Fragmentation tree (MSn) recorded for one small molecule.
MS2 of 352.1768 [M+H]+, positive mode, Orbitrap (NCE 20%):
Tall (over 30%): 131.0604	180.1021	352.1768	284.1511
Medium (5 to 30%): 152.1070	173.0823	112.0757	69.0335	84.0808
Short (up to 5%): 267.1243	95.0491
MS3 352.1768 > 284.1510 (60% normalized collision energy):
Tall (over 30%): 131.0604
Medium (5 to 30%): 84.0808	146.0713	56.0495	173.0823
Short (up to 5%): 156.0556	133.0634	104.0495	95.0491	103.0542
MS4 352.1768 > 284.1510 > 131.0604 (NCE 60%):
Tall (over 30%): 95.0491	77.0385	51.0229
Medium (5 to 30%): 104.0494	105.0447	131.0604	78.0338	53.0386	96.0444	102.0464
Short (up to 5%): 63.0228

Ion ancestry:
C19H22N5O2+ -(C4H4O)-> C15H18N5O+ -(C7H11N3O)-> C8H7N2+
{"formula": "C19H21N5O2", "smiles": "O=C(C1CC1)N1CCCC(c2nc(Cc3ccc4[nH]ncc4c3)no2)C1"}
